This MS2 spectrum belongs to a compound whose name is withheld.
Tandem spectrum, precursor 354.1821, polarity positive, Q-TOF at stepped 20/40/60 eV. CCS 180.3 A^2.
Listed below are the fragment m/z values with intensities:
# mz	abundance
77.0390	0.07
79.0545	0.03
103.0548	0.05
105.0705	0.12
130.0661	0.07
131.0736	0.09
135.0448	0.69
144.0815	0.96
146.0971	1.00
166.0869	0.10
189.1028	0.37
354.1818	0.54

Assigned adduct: [M+H]+. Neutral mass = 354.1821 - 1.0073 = 353.1748 Da.
Candidates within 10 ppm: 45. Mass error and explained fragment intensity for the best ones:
C17H24FN3O4 -0.7 ppm, 100%
C20H23N3O3 +2.5 ppm, 100%
C15H24ClN7O +4.9 ppm, 100%
Parsimony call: C20H23N3O3 (+2.5 ppm, RDBE 11) beats C17H24FN3O4, which covers the fragments equally but needs more heteroatom kinds.
Fragment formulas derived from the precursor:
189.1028 C11H13N2O+, loss of C9H11NO2
166.0869 C9H12NO2+, loss of C11H12N2O
146.0971 C10H12N+, loss of C10H12N2O3
144.0815 C10H10N+, loss of C10H14N2O3
135.0448 C8H7O2+, loss of C12H17N3O; methylenedioxybenzyl or methoxybenzoyl
131.0736 C9H9N+, loss of C11H15N2O3
130.0661 C9H8N+, loss of C11H16N2O3
105.0705 C8H9+, loss of C12H15N3O3
77.0390 C6H5+, loss of C14H19N3O3; phenyl
Structural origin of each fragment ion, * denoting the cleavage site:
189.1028 *C(=O)NC1CN(C)Cc2ccccc21
166.0869 *N(C)Cc1ccc2c(c1)OCO2
146.0971 *C1CN(C)Cc2ccccc21
144.0815 *C1CN(C)Cc2ccccc21
The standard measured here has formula C20H23N3O3 and structure CN1Cc2ccccc2C(NC(=O)N(C)Cc2ccc3c(c2)OCO3)C1.
